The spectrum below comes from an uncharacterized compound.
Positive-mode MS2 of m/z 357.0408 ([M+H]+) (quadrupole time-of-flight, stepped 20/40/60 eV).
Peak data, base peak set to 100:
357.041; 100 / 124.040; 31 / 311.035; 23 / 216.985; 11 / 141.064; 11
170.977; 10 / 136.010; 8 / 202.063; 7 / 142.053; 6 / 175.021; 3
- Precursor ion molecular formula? C15H15Cl2N2O4+
- The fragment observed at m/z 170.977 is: C8H5Cl2+
- Which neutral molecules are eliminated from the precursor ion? CH2O2 (formic acid (or H2O + CO)) to 311.035
- Formula: C15H14Cl2N2O4
- Ring/double-bond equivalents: 9
- Output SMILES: Cc1noc(C)c1C(=O)NC(C)(C(=O)O)c1ccc(Cl)c(Cl)c1
